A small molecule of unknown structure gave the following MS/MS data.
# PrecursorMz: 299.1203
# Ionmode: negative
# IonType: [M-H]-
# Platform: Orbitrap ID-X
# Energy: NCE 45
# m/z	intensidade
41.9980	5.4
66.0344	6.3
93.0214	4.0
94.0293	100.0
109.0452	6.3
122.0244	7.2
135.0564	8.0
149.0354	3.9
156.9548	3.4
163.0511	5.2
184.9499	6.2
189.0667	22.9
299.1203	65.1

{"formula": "C17H17FN2O2", "smiles": "O=C(c1cc[nH]c(=O)c1)N1CCC(Cc2ccc(F)cc2)C1"}
